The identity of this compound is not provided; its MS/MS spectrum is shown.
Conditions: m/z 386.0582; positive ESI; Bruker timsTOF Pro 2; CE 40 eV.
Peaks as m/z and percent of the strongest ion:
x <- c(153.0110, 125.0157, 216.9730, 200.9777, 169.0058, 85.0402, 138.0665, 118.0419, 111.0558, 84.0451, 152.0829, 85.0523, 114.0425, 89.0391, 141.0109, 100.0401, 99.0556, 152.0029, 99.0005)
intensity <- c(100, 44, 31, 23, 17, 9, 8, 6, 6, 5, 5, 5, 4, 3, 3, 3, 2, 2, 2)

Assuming [M+H]+, what neutral mass results? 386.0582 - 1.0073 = 385.0509 Da.
Within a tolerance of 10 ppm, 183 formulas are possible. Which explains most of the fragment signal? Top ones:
C15H14Cl2FN5O2 +0.2 ppm, 100%
C16H11F4N3O2S +0.3 ppm, 100%
C15H12N7O2PS -0.4 ppm, 100%
C13H15N5O5S2 -1.4 ppm, 100%
C15H16ClN3O5S +2.6 ppm, 100%
Fragment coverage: C15H16ClN3O5S equals C13H15N5O5S2. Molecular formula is C15H16ClN3O5S (+2.6 ppm, RDBE 9).
Interpreting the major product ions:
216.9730 C8H6ClO3S+, loss of C7H11N3O2
200.9777 C8H6ClO2S+, loss of C7H11N3O3
138.0665 C6H8N3O+, loss of C9H9ClO4S
125.0157 C7H6Cl+, loss of C8H11N3O5S; chlorobenzyl
85.0402 C3H5N2O+, loss of C12H12ClNO4S
Parts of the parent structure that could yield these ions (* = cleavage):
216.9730 *S(=O)(=O)c1cc(Cl)cc2c1OCC2
85.0402 *c1nnc(C)o1
Everything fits Cc1nnc(C2CN(S(=O)(=O)c3cc(Cl)cc4c3OCC4)CCO2)o1, a C15H16ClN3O5S molecule.
